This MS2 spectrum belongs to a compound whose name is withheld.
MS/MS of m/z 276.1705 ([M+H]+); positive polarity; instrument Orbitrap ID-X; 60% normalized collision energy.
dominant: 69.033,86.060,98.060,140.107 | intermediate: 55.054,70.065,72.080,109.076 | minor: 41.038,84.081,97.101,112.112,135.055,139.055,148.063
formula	C15H21N3O2
smiles	Cc1ccncc1NC(=O)C(C(C)C)N1CCCC1=O
